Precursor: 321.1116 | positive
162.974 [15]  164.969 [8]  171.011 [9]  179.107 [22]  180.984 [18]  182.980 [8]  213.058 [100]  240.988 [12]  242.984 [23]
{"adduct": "[M+NH4]+", "formula": "C12H17NO6S", "smiles": "Cc1cc(S(=O)(=O)NOCC(=O)O)ccc1OC(C)C", "instrument": "Orbitrap ID-X", "collision_energy": "NCE 15%"}
